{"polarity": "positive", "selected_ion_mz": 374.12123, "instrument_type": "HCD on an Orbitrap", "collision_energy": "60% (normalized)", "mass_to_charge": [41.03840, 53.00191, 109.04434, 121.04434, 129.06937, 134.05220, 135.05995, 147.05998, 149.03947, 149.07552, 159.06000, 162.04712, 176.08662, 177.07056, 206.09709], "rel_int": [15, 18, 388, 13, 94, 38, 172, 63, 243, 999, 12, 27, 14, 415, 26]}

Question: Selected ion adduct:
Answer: [M+H]+
Question: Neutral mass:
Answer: 373.1148
Question: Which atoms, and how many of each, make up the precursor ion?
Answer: C20H21FNO3S+
Question: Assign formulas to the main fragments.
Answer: 177.07056 C11H10FO+; 149.07552 C10H10F+; 109.04434 C7H6F+
Question: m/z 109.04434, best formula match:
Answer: C7H6F+
Question: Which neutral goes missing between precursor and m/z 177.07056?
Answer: C9H11NO2S
Question: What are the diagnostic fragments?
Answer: 109.04434 = fluorobenzyl
Question: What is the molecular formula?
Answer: C20H20FNO3S
Question: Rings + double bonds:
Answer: 11
Question: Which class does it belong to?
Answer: Organoheterocyclic compounds > Thienopyridines
Question: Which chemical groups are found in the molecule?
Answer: ester; ketone; tertiary amine; benzene ring; thiophene; aryl fluoride
Question: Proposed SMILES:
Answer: CC(=O)Oc1cc2c(s1)CCN(C(C(=O)C1CC1)c1ccccc1F)C2
Question: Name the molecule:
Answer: Prasugrel
